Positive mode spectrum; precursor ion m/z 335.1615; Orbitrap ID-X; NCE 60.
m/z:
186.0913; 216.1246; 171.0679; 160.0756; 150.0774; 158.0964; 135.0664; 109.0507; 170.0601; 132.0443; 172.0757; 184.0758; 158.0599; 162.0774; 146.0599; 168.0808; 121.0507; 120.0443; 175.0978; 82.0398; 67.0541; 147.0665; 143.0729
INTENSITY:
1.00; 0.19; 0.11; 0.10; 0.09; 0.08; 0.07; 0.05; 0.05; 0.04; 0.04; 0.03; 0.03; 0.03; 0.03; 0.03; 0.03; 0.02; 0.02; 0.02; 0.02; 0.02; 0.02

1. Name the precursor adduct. [M+H]+
2. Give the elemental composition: C18H18N6O
3. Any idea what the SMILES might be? Cc1nnc2c(N3CCCC(c4nc5ccccc5o4)C3)nccn12
